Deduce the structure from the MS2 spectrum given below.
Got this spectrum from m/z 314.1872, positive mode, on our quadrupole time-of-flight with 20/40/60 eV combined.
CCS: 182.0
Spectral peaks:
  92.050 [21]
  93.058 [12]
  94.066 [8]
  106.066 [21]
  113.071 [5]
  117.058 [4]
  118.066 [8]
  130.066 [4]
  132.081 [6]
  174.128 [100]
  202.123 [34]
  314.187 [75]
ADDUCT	[M+H]+
PRECURSOR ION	C18H24N3O2+
FRAGMENTS	202.123 C13H16NO+, 174.128 C12H16N+, 132.081 C9H10N+, 118.066 C8H8N+, 106.066 C7H8N+, 94.066 C6H8N+, 93.058 C6H7N+, 92.050 C6H6N+
FORMULA	C18H23N3O2
RDBE	9
SMILES	Cc1cc(CNC(=O)C(c2cccnc2)C2CCCCC2)no1
NAME	2-cyclohexyl-N-[(5-methyl-1,2-oxazol-3-yl)methyl]-2-(pyridin-3-yl)acetamide
